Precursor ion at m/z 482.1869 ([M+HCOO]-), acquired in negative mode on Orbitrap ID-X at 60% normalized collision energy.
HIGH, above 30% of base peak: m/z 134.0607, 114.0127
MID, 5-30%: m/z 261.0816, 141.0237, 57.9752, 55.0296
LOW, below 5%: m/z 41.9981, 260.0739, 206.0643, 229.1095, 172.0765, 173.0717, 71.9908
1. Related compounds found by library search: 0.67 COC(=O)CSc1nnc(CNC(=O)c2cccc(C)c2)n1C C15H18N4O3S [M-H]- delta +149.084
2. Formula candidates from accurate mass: C23H27N5O2S (+0.3 ppm), C24H28N3O3P (+4.3 ppm), C12H29F2N7O6S (+4.3 ppm); 75 CHNOPSFCl formulas within 5 ppm
3. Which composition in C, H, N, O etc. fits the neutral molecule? C23H27N5O2S
4. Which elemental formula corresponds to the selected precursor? C24H28N5O4S-
5. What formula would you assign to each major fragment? 261.0816 C12H13N4OS-; 134.0607 C8H8NO-; 114.0127 C3H4N3S-
6. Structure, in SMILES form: CCc1cccc(C)c1NC(=O)CSc1nnc(CNC(=O)c2cccc(C)c2)n1C
